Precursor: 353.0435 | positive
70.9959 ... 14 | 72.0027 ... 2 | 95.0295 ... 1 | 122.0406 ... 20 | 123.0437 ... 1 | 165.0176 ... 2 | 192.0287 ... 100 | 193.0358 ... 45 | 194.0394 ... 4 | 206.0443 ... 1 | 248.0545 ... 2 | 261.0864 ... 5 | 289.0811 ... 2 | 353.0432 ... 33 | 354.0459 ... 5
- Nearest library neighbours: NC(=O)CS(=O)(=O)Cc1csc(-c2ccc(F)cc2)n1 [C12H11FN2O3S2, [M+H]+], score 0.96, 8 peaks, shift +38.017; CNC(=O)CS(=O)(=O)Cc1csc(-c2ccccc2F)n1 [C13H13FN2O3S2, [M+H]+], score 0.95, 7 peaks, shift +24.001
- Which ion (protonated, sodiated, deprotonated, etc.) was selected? [M+H]+
- MONOISOTOPIC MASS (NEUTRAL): 352.0352
- Determine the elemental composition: C15H13FN2O3S2
- Interpreted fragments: 192.0287 C10H7FNS+
- Putative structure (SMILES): Cc1cc(CS(=O)(=O)Cc2csc(-c3ccc(F)cc3)n2)on1
- Which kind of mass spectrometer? Bruker timsTOF Pro 2
- Energy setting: stepped 20/40/60 eV
- CCS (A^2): 171.0
